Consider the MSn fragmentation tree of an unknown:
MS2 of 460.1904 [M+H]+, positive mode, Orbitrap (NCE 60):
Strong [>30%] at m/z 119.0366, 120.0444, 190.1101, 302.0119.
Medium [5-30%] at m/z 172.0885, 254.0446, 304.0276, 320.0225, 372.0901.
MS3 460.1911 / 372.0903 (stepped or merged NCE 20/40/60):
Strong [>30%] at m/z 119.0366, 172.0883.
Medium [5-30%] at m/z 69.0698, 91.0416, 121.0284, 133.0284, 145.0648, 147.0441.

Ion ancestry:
C23H30N3O5S+, minus C4H12N2 gives C19H18NO5S+
FORMULA: C23H29N3O5S
SMILES: CC(C)CCOc1ccc(S(=O)(=O)Nc2ccc(C(=O)N3CCCC3)cc2)cc1C(N)=O
